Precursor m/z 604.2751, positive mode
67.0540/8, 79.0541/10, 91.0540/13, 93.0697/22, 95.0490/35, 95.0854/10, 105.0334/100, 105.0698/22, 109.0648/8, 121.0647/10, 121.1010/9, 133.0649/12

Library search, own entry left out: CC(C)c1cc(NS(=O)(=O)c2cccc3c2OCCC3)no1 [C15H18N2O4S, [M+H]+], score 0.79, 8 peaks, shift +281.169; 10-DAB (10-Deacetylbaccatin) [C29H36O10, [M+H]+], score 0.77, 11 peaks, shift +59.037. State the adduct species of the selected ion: [M+NH4]+. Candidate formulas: C25H42ClF6O4P (-0.1 ppm), C31H37F3N4S2 (+0.2 ppm), C31H38O11 (-0.2 ppm), C26H37F6N2O4P (+3.0 ppm); 301 CHNOPSFCl formulas within 5 ppm. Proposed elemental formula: C31H38O11. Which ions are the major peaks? 133.0649 C9H9O+, 121.0647 C8H9O+, 105.0698 C8H9+, 105.0334 C7H5O+, 95.0854 C7H11+, 95.0490 C6H7O+, 93.0697 C7H9+, 91.0540 C7H7+. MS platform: Orbitrap ID-X. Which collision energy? NCE 60%.
